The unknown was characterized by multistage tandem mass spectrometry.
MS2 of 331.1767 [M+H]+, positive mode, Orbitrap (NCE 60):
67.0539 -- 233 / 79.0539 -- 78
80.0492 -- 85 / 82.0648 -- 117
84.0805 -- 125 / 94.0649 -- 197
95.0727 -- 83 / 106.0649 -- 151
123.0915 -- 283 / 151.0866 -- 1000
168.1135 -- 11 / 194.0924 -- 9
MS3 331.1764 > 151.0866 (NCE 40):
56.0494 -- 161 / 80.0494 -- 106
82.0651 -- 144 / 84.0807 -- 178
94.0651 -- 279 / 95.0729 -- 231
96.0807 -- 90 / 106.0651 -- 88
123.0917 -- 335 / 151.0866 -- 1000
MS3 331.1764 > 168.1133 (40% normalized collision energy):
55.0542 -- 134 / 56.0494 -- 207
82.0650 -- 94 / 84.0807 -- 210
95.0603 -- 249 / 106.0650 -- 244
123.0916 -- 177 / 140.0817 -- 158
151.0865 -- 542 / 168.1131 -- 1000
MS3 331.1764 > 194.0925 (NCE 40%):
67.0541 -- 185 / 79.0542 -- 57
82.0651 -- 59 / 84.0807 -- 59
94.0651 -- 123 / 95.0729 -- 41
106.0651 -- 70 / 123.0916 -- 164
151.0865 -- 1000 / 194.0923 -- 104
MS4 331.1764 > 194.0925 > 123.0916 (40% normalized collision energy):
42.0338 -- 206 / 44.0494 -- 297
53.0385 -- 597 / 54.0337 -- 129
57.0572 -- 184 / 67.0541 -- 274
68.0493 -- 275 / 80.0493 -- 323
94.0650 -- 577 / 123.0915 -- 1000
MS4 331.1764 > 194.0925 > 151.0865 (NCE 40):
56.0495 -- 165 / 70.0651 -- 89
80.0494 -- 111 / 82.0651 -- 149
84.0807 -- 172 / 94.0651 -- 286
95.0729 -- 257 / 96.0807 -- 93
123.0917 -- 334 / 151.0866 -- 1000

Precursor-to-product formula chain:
C17H23N4O3+ -(C9H12N2O2)-> C8H11N2O+
C17H23N4O3+ -(C9H9NO2)-> C8H14N3O+
C17H23N4O3+ -(C8H11NO)-> C9H12N3O2+ -(C2HNO2)-> C7H11N2+
C17H23N4O3+ -(C8H11NO)-> C9H12N3O2+ -(CHNO)-> C8H11N2O+
Q: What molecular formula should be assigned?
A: C17H22N4O3
Q: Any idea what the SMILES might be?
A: COc1ccc(C)cc1NC(=O)N1CCC(c2cc(N)on2)CC1
Q: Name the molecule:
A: 4-(5-AMINO-1,2-OXAZOL-3-YL)-N-(2-METHOXY-5-METHYLPHENYL)PIPERIDINE-1-CARBOXAMIDE
